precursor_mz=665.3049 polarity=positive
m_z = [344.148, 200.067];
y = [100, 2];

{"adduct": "[2M+Na]+", "formula": "C17H23NO5", "precursor_ion": "C34H46N2NaO10+", "smiles": "CCc1ccc(C2CCCN2C(=O)C2=CC(O)C(O)C(O)C2)o1", "instrument": "Bruker timsTOF Pro 2", "collision_energy": "60 eV", "ccs": "253.8"}
